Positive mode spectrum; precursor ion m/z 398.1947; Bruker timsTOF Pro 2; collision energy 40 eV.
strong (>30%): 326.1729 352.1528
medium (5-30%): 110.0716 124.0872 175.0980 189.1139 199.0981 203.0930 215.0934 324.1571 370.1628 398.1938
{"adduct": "[M+H]+", "formula": "C19H23N7O3", "smiles": "CCOC(=O)c1cnc2c(c(C)nn2C)c1N1CCN(c2cnn(C)c2)C(=O)C1"}
